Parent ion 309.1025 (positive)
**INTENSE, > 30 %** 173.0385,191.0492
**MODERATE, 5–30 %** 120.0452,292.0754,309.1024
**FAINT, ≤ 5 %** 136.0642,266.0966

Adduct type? [M+H]+. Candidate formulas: C21H12N2O (+0.8 ppm), C13H16N4O3S (+3.0 ppm), C11H13FN8S (-5.1 ppm), C12H19Cl2FN4 (-6.0 ppm); 55 CHNOPSFCl formulas within 10 ppm. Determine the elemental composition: C13H16N4O3S. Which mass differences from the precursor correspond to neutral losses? H3N (ammonia) to 292.0754, CHNO (isocyanic acid) to 266.0966. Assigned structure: CCn1cc(S(=O)(=O)Nc2ccc(C(N)=O)cc2)nc1C. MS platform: Bruker timsTOF Pro 2. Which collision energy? 20 eV. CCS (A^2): 239.7.
